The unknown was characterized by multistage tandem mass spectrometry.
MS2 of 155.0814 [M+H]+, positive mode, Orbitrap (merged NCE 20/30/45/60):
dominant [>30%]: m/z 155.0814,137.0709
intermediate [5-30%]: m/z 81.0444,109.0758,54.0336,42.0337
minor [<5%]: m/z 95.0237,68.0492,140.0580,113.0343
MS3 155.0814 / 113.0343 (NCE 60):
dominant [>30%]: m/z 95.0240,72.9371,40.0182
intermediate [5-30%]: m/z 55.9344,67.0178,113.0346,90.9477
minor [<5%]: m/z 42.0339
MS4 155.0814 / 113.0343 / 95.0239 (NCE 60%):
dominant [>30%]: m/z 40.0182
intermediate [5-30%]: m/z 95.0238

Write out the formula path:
C7H11N2O2+, minus C3H6 gives C4H5N2O2+, minus H2O gives C4H3N2O+
- Based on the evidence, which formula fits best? C7H10N2O2
- Structure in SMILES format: CCc1cc(C(=O)O)nn1C
- Compound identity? 5-ethyl-1-methyl-1H-pyrazole-3-carboxylic acid
